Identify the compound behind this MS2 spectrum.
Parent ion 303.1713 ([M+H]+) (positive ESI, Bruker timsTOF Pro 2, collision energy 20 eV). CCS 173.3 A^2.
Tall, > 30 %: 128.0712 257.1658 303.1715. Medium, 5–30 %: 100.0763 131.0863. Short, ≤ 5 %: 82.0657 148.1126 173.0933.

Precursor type [M+H]+; M(neutral) = 303.1713 - 1.0073 = 302.1640 Da.
Candidates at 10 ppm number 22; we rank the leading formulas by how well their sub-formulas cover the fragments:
C17H22N2O3 +3.2 ppm, 100%
C11H23N6O2P +6.7 ppm, 99%
C8H24FN6O3P +2.9 ppm, 63%
C12H20F2N6O -8.7 ppm, 63%
C15H19FN6 -5.0 ppm, 61%
Rather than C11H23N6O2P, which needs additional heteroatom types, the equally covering C17H22N2O3 is selected (+3.2 ppm, RDBE 8).
How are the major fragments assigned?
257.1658 C16H21N2O+, loss of formic acid (or H2O + CO) (CH2O2)
131.0863 C10H11+, loss of C7H12N2O3
128.0712 C6H10NO2+, loss of C11H13NO
100.0763 C5H10NO+, loss of C12H13NO2
Fragment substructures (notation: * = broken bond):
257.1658 *C1CCCN1CC(=O)NCC1(c2ccccc2)CC1
131.0863 *CC1(c2ccccc2)CC1
128.0712 *CN1CCCC1C(=O)O
What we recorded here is 1-({[(1-phenylcyclopropyl)methyl]carbamoyl}methyl)pyrrolidine-2-carboxylic acid, with formula C17H22N2O3 and SMILES O=C(CN1CCCC1C(=O)O)NCC1(c2ccccc2)CC1.
